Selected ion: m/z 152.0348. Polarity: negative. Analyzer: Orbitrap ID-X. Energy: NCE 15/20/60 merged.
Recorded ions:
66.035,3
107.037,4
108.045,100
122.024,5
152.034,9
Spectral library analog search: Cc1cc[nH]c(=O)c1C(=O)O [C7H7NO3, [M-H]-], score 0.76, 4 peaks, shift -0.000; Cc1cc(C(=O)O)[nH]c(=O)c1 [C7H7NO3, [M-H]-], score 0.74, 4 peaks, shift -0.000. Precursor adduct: [M-H]-. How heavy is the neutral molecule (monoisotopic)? 153.0426. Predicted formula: C7H7NO3. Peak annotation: 108.045 C6H6NO-, 107.037 C6H5NO-. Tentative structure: O=C(O)Cc1ccc(=O)[nH]c1.
